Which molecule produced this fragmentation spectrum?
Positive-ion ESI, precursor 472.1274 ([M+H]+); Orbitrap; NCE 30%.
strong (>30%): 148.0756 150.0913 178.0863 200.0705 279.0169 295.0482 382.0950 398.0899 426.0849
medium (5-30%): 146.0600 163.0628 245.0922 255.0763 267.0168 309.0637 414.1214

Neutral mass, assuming [M+H]+: 472.1274 - 1.0073 = 471.1201 Da.
At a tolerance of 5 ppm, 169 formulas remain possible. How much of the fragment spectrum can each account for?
C15H22N9O5PS -0.2 ppm, 100%
C20H25NO10S +0.4 ppm, 100%
C22H22FN5O2S2 +0.5 ppm, 100%
C23H22ClN3O6 +0.9 ppm, 100%
Fragments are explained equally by C23H22ClN3O6 and C20H25NO10S; identified formula C23H22ClN3O6 (+0.9 ppm, RDBE 14).
Breaking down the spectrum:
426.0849 C21H17ClN3O5+, loss of ethanol (C2H6O)
398.0899 C20H17ClN3O4+, loss of C3H6O2
295.0482 C13H12ClN2O4+, loss of C10H11NO2
178.0863 C10H12NO2+, loss of C13H11ClN2O4
148.0756 C9H10NO+, loss of C14H13ClN2O5
Correct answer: CCOC(=O)c1nn(-c2ccccc2Cl)c(=O)cc1OCC(=O)Nc1cc(C)ccc1OC with formula C23H22ClN3O6
